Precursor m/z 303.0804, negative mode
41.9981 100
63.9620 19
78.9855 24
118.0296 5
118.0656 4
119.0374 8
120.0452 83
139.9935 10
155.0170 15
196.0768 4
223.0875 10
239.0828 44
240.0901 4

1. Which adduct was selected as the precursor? [M-H]-
2. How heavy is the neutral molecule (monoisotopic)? 304.0882
3. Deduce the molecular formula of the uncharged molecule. C15H16N2O3S
4. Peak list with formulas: 120.0452 C7H6NO-, 78.9855 CH3O2S-, 41.9981 CNO-
5. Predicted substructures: amide, sulfone, aniline nitrogen, benzene ring
6. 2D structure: CS(=O)(=O)c1ccc(NCc2ccc(C(N)=O)cc2)cc1
7. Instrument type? Orbitrap ID-X
8. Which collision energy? 60% (normalized)
